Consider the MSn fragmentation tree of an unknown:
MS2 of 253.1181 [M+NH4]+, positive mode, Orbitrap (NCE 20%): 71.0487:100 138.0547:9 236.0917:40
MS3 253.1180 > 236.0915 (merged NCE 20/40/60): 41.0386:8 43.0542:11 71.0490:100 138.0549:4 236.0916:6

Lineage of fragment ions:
C12H17N2O4+ -(H3N)-> C12H14NO4+
Q: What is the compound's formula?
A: C12H13NO4
Q: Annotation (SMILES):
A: O=C(O)c1cccc(NC(=O)C2CCCO2)c1
